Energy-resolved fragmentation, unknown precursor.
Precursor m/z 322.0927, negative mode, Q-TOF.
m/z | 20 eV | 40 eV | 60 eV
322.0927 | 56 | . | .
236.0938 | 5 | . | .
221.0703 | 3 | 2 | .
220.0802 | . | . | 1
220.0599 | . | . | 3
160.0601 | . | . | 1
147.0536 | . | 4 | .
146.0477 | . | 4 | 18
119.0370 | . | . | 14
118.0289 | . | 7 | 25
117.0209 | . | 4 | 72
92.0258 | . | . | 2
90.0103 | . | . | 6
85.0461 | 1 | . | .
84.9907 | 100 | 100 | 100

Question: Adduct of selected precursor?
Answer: [M-H]-
Question: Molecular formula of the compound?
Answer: C14H12F3N5O
Question: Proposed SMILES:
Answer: CN(Cc1ccccc1OC(F)(F)F)c1ncnc2nc[nH]c12
